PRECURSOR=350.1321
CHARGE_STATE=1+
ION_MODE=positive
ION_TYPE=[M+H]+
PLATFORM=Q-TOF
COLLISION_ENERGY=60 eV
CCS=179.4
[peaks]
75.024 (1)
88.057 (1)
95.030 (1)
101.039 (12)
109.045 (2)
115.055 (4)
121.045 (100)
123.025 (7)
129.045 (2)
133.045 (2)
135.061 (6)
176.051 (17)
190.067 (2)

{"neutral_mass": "349.1238", "fragments": "176.051 C10H7FNO+, 101.039 C5H6FO+", "formula": "C17H17F2N3O3", "rdbe": "10", "smiles": "NC(=O)C1CC(F)CN1C(=O)CCc1ncc(-c2ccccc2F)o1", "name": "(2S,4R)-4-fluoro-1-{3-[5-(2-fluorophenyl)-1,3-oxazol-2-yl]propanoyl}pyrrolidine-2-carboxamide"}
